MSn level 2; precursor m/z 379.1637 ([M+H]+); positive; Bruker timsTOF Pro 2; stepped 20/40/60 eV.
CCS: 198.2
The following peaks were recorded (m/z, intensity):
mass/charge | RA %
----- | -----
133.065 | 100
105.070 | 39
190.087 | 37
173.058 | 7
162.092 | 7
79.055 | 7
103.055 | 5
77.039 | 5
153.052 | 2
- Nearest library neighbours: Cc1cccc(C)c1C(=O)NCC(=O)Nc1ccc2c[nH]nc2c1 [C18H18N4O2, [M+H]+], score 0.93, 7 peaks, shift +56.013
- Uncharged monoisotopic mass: 378.1555
- Formula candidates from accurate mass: C23H23FN2S (-0.5 ppm), C20H21F3N2O2 (+2.4 ppm), C18H18N8O2 (+3.0 ppm), C14H23F5N2O4 (-3.6 ppm), C15H19F5N6 (-7.2 ppm); 101 CHNOPSFCl formulas within 10 ppm
- Which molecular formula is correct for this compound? C20H21F3N2O2
- Fragment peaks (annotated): 190.087 C11H12NO2+, 173.058 C9H8F3+, 105.070 C8H9+, 103.055 C8H7+, 79.055 C6H7+
- Interpret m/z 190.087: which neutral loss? C9H10F3N
- Peaks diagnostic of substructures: 77.039 = phenyl
- Canonical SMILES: Cc1cc(C)cc(C(=O)NCC(=O)NC(C)c2cccc(C(F)(F)F)c2)c1
